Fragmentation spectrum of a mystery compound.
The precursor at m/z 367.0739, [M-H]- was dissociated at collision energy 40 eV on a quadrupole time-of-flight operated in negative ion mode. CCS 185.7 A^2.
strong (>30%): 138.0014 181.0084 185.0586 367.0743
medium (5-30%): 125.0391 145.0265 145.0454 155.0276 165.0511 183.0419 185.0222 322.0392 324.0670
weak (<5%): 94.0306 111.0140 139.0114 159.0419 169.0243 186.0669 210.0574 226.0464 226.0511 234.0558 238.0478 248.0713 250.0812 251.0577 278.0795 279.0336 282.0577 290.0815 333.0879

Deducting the [M-H]- adduct from the precursor gives 367.0739 + 1.0073 = 368.0812 Da.
Taking C17H15F3N2O2S from the 160 candidates at 10 ppm (+1.5 ppm error, RDBE 10).
With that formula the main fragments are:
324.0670 C16H13F3NOS-, loss of isocyanic acid (CHNO)
322.0392 C15H9F3N2OS-, loss of C2H5O
185.0586 C10H8F3-, loss of C7H6N2O2S
185.0222 C9H4F3O-, loss of C8H10N2OS
183.0419 C10H6F3-, loss of C7H8N2O2S
181.0084 C7H5N2O2S-, loss of C10H9F3
155.0276 C6H7N2OS-, loss of C11H7F3O
145.0265 C7H4F3-, loss of C10H10N2O2S
138.0014 C6H4NOS-, loss of C11H10F3NO
Fragment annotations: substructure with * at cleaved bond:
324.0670 *c1cc(NC(=O)C2(c3cccc(C(F)(F)F)c3)CC2)c(C)s1
185.0586 *C1(c2cccc(C(F)(F)F)c2)CC1
183.0419 *C1(c2cccc(C(F)(F)F)c2)CC1
181.0084 *C(=O)Nc1cc(C(N)=O)sc1C
These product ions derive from c1c(C(N)=O)sc(C)c1NC(=O)C1(c2cccc(C(F)(F)F)c2)CC1, molecular formula C17H15F3N2O2S.
